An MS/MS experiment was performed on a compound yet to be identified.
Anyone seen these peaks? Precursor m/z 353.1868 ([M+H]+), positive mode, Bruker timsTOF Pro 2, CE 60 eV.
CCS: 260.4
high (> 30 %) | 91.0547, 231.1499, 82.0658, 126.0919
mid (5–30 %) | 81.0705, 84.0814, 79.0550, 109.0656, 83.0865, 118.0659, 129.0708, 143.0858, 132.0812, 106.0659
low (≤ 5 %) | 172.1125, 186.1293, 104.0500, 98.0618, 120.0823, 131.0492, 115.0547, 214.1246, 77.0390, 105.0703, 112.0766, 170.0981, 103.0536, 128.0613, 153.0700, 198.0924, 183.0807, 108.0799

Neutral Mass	352.1787
Precursor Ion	C21H25N2O3+
Fragments	231.1499 C14H19N2O+, 91.0547 C7H7+, 82.0658 C5H8N+
Formula	C21H24N2O3
Rdbe	11
Groups	amide; benzene ring; piperidine
Smiles	NC(=O)CC1CCN(C(=O)C(Oc2ccccc2)c2ccccc2)CC1
